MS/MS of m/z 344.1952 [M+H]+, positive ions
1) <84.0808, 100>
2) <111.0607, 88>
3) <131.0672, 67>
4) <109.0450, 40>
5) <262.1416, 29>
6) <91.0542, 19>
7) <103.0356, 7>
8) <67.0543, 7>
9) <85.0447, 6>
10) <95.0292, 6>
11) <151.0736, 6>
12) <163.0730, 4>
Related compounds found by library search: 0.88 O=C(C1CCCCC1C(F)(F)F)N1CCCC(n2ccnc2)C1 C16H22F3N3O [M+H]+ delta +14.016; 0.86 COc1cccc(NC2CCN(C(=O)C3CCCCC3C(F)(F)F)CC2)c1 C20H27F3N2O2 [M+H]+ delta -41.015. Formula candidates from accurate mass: C19H28ClF2N (+0.3 ppm), C17H24F3N3O (+2.3 ppm), C9H23F2N9O3 (-3.7 ppm), C10H21F4N9 (+6.8 ppm), C17H30ClN3S (+8.8 ppm); 36 CHNOPSFCl formulas within 10 ppm. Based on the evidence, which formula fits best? C17H24F3N3O. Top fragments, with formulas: 262.1416 C13H19F3NO+, 131.0672 C7H9F2+, 111.0607 C7H8F+, 109.0450 C7H6F+, 103.0356 C5H5F2+, 91.0542 C7H7+, 84.0808 C5H10N+, 67.0543 C5H7+. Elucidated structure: C1CCCC(C(=O)N2CCCC2Cn2cc(C)cn2)C1C(F)(F)F. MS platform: Bruker timsTOF Pro 2. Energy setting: 60 eV. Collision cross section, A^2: 175.4.
